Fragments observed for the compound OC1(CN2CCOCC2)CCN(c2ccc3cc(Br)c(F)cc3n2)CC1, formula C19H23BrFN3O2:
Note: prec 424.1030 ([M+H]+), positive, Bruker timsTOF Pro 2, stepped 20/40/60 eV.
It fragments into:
424.1033:999[C19H24BrFN3O2+] 406.0937:111[C19H22BrFN3O+] 337.0357:106[C15H15BrFN2O+] 322.0448:27 321.0374:226 319.0247:485[C15H13BrFN2+] 309.0044:27[C13H11BrFN2O+] 304.0001:23 302.9928:30[C14H9BrFN2+] 290.9930:38[C13H9BrFN2+] 277.9916:32 276.9777:36[C12H7BrFN2+] 266.9937:110[C11H9BrFN2+] 252.9777:139[C10H7BrFN2+] 240.9775:67[C9H7BrFN2+] 239.9718:37[C9H6BrFN2+] 225.9665:40[C9H6BrFN+] 223.9512:107[C9H4BrFN+] 154.1233:68[C9H16NO+] 152.1079:148
